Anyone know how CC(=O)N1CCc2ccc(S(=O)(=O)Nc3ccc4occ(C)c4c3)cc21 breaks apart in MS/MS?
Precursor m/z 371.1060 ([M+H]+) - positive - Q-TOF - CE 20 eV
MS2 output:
Mass: 146.0602; 147.0678; 192.0998
Rel. Int.: 61; 100; 7
